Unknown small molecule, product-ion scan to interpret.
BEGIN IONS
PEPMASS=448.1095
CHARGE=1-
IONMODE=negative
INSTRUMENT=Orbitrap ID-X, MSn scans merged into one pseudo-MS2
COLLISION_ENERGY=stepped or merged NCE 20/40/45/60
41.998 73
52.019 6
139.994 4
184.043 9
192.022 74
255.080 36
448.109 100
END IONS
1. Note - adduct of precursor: [M-H]-
2. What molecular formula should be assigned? C21H24ClN3O4S
3. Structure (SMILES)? CCN(CC)S(=O)(=O)c1ccc(C(=O)NC2CC(=O)N(c3ccc(Cl)cc3)C2)cc1
